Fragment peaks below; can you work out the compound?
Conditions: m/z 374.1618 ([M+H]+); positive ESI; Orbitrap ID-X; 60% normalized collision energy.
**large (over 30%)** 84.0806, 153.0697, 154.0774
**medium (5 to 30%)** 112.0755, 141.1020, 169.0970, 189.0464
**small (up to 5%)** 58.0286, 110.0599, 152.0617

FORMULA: C20H24ClN3O2
SMILES: CNC(=O)C1CCCN(C(=O)NC(C)c2ccc(Cl)c3ccccc23)C1
